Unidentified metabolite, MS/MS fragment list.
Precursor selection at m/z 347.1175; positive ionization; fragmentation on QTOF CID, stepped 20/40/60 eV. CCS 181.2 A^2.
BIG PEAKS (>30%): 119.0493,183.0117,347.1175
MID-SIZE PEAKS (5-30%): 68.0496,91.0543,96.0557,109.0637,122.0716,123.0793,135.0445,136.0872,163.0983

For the [M+H]+ case the neutral comes to 347.1175 - 1.0073 = 346.1102 Da.
Mass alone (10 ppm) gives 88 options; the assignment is C16H18N4O3S, error +0.8 ppm, RDBE 10.
Going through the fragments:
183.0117 C8H7O3S+, loss of C8H12N4
163.0983 C8H11N4+, loss of C8H8O3S
136.0872 C7H10N3+, loss of C9H9NO3S
122.0716 C6H8N3+, loss of C10H11NO3S
119.0493 C8H7O+, loss of C8H12N4O2S
96.0557 C4H6N3+, loss of C12H13NO3S
91.0543 C7H7+, loss of C9H12N4O3S; benzyl/tropylium
68.0496 C4H6N+, loss of C12H13N3O3S
For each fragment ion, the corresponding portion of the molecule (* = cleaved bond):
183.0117 *S(=O)(=O)c1ccc2c(c1)CCO2
163.0983 *N1CCN(c2cnccn2)CC1
119.0493 *c1ccc2c(c1)CCO2
96.0557 *N(*)c1cnccn1
Compound: O=S(=O)(c1ccc2c(c1)CCO2)N1CCN(c2cnccn2)CC1; Formula: C16H18N4O3S
